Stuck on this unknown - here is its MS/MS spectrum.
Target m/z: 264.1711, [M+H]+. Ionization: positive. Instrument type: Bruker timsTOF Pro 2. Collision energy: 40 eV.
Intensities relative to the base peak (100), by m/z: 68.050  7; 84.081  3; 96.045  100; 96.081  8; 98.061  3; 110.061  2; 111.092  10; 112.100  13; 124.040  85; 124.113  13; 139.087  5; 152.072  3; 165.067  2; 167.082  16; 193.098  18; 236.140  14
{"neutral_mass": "263.1634", "precursor_ion": "C14H22N3O2+", "fragments": "236.140 C12H18N3O2+; 193.098 C10H13N2O2+; 167.082 C8H11N2O2+; 124.040 C6H6NO2+; 96.045 C5H6NO+", "neutral_losses": "C2H4 (ethylene) to 236.140, C4H9N (pyrrolidine) to 193.098", "formula": "C14H21N3O2", "rdbe": "6", "groups": "amide; tertiary amine; pyrrolidine", "smiles": "Cc1nc(C)c(C(=O)N2CCC(N3CCCC3)C2)o1", "name": "1'-(2,4-dimethyl-1,3-oxazole-5-carbonyl)-1,3'-bipyrrolidine"}
